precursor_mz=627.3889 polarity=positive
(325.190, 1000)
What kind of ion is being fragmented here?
[2M+Na]+
What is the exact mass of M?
302.1994
Which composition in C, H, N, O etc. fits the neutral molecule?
C18H26N2O2
Which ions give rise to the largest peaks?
325.190 C18H26N2NaO2+
Which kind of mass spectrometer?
Bruker timsTOF Pro 2
Which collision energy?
40 eV
CCS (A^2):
272.6
